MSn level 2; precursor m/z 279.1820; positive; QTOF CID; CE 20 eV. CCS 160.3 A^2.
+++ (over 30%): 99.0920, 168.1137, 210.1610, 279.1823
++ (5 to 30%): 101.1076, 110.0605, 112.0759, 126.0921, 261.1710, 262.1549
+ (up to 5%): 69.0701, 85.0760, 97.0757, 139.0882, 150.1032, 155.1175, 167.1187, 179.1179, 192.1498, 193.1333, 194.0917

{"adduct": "[M+H]+", "formula": "C14H22N4O2", "smiles": "NC1CCCC1C(=O)N1CCN(Cc2ccon2)CC1"}
